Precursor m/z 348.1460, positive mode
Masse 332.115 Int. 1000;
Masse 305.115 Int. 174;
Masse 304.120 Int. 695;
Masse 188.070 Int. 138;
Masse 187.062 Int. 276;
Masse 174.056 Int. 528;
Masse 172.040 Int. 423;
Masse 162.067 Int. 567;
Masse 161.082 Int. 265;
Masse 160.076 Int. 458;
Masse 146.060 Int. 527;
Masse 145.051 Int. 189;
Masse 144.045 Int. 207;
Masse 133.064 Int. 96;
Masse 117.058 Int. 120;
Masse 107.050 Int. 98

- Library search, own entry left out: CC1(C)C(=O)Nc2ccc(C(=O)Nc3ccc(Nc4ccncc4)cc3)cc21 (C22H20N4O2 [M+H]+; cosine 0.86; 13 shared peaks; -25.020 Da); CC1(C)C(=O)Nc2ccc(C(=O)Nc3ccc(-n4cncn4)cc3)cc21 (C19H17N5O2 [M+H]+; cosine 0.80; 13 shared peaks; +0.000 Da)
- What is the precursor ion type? [M+H]+
- Best-fit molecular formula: C19H17N5O2
- Identify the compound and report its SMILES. CC1(C)C(=O)Nc2ccc(C(=O)Nc3ccc(-n4cnnc4)cc3)cc21
- Which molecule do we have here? 3,3-dimethyl-2-oxo-N-[4-(4H-1,2,4-triazol-4-yl)phenyl]-2,3-dihydro-1H-indole-5-carboxamide
- Instrument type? Bruker timsTOF Pro 2
- Which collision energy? 60 eV
- Collision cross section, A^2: 202.8
